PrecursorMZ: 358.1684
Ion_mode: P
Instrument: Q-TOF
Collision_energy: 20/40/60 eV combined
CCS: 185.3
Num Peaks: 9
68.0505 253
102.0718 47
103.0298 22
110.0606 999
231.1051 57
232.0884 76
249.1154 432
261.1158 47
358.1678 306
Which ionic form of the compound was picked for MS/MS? [M+H]+
Enter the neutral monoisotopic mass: 357.1601
Give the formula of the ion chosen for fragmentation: C18H21FN5O2+
Key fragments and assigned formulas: 249.1154 C12H14FN4O+; 232.0884 C12H11FN3O+; 231.1051 C12H12FN4+; 110.0606 C6H8NO+; 68.0505 C4H6N+
Calculated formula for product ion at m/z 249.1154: C12H14FN4O+
The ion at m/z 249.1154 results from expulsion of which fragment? C6H7NO
Molecular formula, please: C18H20FN5O2
Number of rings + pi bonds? 11
What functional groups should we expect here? amide; tertiary amine; nitrile; pyridine; pyrrolidine
SMILES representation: Cc1noc(C)c1CN1CC(F)CC1CNC(=O)c1ccc(C#N)cn1
